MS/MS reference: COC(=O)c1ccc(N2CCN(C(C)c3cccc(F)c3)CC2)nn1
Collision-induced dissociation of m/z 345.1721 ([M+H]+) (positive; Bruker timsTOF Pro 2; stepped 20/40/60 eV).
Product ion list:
- Strong (30-100%): 103.055 123.061 [C8H8F+] 313.147 [C17H18FN4O+] 345.173 [C18H22FN4O2+]
- Medium (5-30%): 77.039 [C6H5+] 122.061 134.078 135.092 162.082 163.091 [C11H12F+] 222.111 [C10H14N4O2+] 285.140
Collision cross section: 187.6
